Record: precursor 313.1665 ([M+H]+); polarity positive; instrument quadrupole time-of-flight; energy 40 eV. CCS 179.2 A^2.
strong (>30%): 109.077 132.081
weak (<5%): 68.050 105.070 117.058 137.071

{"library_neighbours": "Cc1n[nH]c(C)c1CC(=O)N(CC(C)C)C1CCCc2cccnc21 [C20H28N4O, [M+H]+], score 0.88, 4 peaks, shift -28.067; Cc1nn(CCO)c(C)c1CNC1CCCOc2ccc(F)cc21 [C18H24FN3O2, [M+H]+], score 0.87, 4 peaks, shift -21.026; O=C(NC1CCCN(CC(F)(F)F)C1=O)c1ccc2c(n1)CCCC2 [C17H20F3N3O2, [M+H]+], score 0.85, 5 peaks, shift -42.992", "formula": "C17H20N4O2", "smiles": "Cc1n[nH]c(C)c1CC(=O)N1CCc2ccccc2C1C(N)=O"}
